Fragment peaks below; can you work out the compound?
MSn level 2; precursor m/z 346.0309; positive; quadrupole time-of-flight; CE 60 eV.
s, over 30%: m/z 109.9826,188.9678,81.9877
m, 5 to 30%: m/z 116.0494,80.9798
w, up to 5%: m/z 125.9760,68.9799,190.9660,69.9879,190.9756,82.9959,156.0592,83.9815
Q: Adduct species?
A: [M+H]+
Q: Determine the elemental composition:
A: C15H11N3O3S2
Q: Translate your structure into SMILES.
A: CS(=O)(=O)c1cc(-c2nc(-c3cccc4[nH]ccc34)no2)cs1
